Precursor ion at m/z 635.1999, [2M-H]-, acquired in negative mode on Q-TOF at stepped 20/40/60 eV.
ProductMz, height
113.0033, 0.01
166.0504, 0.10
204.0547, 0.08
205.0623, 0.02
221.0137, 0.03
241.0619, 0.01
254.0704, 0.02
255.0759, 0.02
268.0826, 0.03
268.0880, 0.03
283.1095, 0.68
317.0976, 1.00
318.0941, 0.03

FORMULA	C16H18N2O3S
PRECURSOR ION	C32H35N4O6S2-
FRAGMENTS	166.0504 C8H8NO3-
GROUPS	amide; phenol; benzene ring; thiazole
SMILES	CN(Cc1nc2c(s1)CCCC2)C(=O)c1cc(O)cc(O)c1
